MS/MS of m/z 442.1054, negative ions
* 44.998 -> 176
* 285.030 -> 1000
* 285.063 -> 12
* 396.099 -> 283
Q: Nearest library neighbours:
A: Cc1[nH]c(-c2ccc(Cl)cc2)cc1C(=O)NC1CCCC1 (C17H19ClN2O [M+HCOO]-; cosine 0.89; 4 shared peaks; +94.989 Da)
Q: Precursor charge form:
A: [M+HCOO]-
Q: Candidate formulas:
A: C18H18F3N3O2S (0.0 ppm), C26H14F3N (-1.6 ppm), C22H20ClNO4 (-2.2 ppm), C23H15N3O4 (+2.4 ppm); 84 CHNOPSFCl formulas within 5 ppm
Q: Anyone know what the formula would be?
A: C18H18F3N3O2S
Q: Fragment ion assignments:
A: 396.099 C18H17F3N3O2S-
Q: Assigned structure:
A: O=C(NCc1cccc(C(F)(F)F)c1)c1csc(C(=O)NC2CCCC2)n1
Q: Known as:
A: N2-CYCLOPENTYL-N4-{[3-(TRIFLUOROMETHYL)PHENYL]METHYL}-1,3-THIAZOLE-2,4-DICARBOXAMIDE
Q: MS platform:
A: Orbitrap ID-X
Q: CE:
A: NCE 20%
